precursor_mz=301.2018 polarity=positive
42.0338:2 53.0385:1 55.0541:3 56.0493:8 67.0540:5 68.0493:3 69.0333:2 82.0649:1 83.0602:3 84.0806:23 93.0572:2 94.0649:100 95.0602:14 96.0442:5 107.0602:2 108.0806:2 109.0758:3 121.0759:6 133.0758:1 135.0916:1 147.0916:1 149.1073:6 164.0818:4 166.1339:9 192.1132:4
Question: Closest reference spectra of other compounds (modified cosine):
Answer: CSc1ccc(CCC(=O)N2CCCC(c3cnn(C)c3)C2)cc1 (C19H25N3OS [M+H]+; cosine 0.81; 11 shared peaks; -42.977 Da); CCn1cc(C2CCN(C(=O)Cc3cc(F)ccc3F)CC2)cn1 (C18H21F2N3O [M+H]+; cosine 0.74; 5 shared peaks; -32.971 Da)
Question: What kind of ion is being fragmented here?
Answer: [M+H]+
Question: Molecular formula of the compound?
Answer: C17H24N4O
Question: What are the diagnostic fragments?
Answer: 84.0806 = tetrahydropyridinium (piperidine type)
Question: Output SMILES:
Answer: CC(CC(=O)N1CCC(c2ccnn2C)CC1)n1cccc1
Question: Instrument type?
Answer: Orbitrap ID-X
Question: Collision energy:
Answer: NCE 60
